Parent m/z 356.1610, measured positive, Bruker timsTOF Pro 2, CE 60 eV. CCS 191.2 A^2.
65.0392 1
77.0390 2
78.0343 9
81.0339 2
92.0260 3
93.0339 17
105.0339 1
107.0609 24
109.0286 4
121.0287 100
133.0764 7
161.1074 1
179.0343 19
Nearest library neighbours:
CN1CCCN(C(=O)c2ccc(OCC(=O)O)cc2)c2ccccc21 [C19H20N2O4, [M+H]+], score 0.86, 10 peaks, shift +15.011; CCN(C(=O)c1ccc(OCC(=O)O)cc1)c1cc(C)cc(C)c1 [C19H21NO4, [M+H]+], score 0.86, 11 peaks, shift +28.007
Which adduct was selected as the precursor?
[M+H]+
Suggest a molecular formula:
C19H21N3O4
Assigned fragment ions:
179.0343 C9H7O4+, 133.0764 C8H9N2+, 121.0287 C7H5O2+, 107.0609 C6H7N2+, 93.0339 C6H5O+, 78.0343 C5H4N+
Functional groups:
carboxylic acid, amide, benzene ring, pyridine, piperidine
Compound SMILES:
c1cccnc1N1CCC(NC(=O)c2ccc(OCC(=O)O)cc2)CC1
